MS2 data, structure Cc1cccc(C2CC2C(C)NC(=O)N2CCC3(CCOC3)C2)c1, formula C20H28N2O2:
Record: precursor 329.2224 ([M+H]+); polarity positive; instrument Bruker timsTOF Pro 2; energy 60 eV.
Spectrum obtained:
# Intense
77.0388 [C6H5+],79.0543 [C6H7+],81.0700 [C6H9+],91.0544 [C7H7+],105.0701 [C8H9+],115.0548 [C9H7+],129.0704 [C10H9+],131.0857 [C10H11+],144.0939 [C11H12+]
# Moderate
93.0701 [C7H9+],117.0702 [C9H9+],119.0857 [C9H11+]
